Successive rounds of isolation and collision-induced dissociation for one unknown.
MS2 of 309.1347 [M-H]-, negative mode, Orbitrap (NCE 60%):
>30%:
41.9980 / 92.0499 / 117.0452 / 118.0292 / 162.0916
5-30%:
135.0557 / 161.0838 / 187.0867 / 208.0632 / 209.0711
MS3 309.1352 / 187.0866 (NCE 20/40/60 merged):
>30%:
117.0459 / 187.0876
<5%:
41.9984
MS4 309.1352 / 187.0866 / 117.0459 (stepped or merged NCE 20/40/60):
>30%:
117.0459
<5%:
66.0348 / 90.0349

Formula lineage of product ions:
C17H17N4O2-, minus C6H6N2O gives C11H11N2O-, minus C4H6O gives C7H5N2-
Q: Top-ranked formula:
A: C17H18N4O2
Q: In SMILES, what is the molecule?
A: CCCC(=O)Nc1ccc(C(=O)NN=Cc2cccnc2)cc1
